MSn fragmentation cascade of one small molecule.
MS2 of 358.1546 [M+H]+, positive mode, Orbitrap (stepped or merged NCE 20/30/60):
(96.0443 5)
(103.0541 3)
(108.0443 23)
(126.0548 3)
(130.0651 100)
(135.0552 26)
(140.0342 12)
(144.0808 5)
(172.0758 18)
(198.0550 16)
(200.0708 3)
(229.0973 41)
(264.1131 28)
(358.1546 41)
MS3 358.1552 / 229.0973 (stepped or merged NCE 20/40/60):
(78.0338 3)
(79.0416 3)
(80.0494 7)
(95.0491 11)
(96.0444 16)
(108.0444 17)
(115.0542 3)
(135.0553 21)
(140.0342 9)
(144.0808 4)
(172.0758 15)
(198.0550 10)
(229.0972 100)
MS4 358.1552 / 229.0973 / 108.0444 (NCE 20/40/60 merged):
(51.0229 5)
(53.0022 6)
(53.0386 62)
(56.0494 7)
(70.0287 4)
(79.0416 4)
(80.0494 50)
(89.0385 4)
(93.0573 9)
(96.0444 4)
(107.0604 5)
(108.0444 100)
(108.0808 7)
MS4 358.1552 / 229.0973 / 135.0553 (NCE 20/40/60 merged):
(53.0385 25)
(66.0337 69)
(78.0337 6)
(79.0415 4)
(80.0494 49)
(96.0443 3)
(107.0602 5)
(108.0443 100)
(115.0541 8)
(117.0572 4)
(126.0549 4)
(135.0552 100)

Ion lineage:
C22H20N3O2+, minus C9H7N gives C13H13N2O2+, minus C7H7NO gives C6H6NO+
C22H20N3O2+, minus C9H7N gives C13H13N2O2+, minus C6H6O gives C7H7N2O+
Predicted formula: C22H19N3O2
Putative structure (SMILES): c1cccc(Oc2ccncc2C(=O)N(C)Cc2cc3ccccc3[nH]2)c1
